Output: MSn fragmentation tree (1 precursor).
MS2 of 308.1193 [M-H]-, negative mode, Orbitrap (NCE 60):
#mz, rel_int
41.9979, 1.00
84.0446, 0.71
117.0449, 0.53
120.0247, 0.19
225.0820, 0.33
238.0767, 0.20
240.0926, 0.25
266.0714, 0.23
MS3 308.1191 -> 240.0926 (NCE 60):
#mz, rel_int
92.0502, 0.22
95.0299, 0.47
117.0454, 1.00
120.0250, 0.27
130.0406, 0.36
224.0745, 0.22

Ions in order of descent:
C18H15FN3O- -(C4H4O)-> C14H11FN3-
- Determine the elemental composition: C18H16FN3O
- Chemical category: Organoheterocyclic compounds > Azoles > Imidazoles
- Can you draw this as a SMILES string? Cc1ccn2c(NC(=O)C3CC3)c(-c3ccc(F)cc3)nc2c1
